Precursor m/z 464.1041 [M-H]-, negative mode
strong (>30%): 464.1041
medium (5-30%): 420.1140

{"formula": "C29H20ClNO3", "fragments": "420.1140 C28H19ClNO-", "rdbe": "20", "smiles": "O=C(O)c1cccc(CN2C(=O)C(=C(c3ccccc3)c3ccc(Cl)cc3)c3ccccc32)c1", "instrument": "Orbitrap ID-X", "collision_energy": "20% (normalized)"}
